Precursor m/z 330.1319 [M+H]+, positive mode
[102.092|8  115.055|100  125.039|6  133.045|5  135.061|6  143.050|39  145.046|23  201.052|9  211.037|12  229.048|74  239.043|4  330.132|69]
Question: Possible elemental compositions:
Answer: C11H16FN7O4 (-0.5 ppm), C16H18F3NO3 (+2.3 ppm), C14H20F5NS (+2.9 ppm), C14H17F6NO (+9.7 ppm); 50 CHNOPSFCl formulas within 10 ppm
Question: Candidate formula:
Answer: C16H18F3NO3
Question: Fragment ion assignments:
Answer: 229.048 C11H8F3O2+, 143.050 C10H7O+, 115.055 C9H7+
Question: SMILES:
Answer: C(F)(F)(F)Oc1ccccc1C1CC1C(=O)NCC1CCOC1
Question: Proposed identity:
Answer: N-[(oxolan-3-yl)methyl]-2-[2-(trifluoromethoxy)phenyl]cyclopropane-1-carboxamide
Question: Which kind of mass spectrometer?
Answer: Bruker timsTOF Pro 2
Question: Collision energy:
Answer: 20/40/60 eV combined
Question: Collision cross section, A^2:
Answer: 167.9
